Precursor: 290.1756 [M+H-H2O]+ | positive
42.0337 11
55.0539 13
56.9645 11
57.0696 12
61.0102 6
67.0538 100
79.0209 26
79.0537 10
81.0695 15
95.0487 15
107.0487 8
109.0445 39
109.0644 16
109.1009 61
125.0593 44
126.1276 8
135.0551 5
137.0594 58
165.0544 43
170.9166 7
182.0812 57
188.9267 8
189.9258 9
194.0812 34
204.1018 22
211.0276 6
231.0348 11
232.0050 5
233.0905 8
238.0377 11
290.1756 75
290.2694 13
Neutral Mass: 307.1784
Formula: C17H25NO4
Precursor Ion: C17H24NO3+
Smiles: COc1cccc(OCC(=O)NCC(O)C2CCCCC2)c1
Instrument: Orbitrap ID-X
Collision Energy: merged NCE 20/30/60
